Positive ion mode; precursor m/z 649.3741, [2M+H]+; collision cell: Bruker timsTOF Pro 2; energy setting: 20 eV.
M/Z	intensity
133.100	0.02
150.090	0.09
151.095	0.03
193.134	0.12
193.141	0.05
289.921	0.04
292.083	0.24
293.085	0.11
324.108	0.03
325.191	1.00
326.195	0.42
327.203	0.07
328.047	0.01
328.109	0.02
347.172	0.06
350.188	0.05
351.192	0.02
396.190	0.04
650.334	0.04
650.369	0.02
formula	C20H24N2O2
name	1-[2-(2,4-dimethylphenyl)ethyl]-3-[(1S,2R)-2-hydroxy-2,3-dihydro-1H-inden-1-yl]urea
smiles	Cc1ccc(CCNC(=O)NC2c3ccccc3CC2O)c(C)c1
